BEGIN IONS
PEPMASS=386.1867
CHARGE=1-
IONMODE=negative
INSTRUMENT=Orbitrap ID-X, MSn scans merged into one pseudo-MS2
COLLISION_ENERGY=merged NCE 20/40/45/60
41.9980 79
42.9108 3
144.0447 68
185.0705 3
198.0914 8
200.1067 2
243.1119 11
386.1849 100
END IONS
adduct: [M-H]-
precursor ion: C24H24N3O2-
formula: C24H25N3O2
class: Isoquinolones and derivatives
smiles: CC(C)Cn1cc(C(=O)NCCc2c[nH]c3ccccc23)c2ccccc2c1=O
